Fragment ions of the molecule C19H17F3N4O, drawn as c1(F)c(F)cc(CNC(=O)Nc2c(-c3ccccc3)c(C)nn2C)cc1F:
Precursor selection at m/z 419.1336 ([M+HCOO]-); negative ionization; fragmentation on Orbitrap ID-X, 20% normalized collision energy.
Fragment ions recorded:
{158.022, 4} <C7H3F3N->
{186.017, 13} <C8H3F3NO->
{186.103, 100} <C11H12N3->
{373.128, 67} <C19H16F3N4O->
